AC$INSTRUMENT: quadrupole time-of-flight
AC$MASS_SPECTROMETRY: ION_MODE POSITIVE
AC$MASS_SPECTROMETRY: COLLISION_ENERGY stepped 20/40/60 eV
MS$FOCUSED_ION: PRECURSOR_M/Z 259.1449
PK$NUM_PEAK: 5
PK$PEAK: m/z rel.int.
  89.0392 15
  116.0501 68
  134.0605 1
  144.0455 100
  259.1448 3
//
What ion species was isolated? [M+H]+. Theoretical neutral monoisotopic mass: 258.1368. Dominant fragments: 144.0455 C9H6NO+, 116.0501 C8H6N+. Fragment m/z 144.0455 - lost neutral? C6H13NO. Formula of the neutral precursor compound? C15H18N2O2. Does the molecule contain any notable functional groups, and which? amide, benzene ring, indole. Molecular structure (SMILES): CC1COCCN(C(=O)c2cccc3[nH]ccc23)C1.
